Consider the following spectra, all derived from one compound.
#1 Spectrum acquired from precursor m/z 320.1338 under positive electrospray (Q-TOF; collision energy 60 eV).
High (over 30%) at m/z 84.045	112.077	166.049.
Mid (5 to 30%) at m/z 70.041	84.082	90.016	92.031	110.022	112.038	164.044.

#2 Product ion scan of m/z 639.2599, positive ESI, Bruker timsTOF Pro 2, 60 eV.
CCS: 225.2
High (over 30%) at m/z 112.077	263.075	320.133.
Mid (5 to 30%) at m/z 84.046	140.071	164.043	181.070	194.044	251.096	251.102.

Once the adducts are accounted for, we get 319.1265 from 320.1338 as [M+H]+, 319.1263 from 639.2599 as [2M+H]+.
FORMULA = C12H16F3N5O2
FRAGMENTS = from the [2M+H]+ precursor, 320.133 C12H17F3N5O2+, 263.075 C9H10F3N4O2+, 140.071 C7H10NO2+, 112.077 C6H10NO+, 84.046 C4H6NO+
NAME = 1-ethyl-5-oxo-N-[3,3,3-trifluoro-2-(1H-1,2,4-triazol-1-yl)propyl]pyrrolidine-3-carboxamide
SMILES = n1cncn1C(CNC(=O)C1CC(=O)N(CC)C1)C(F)(F)F
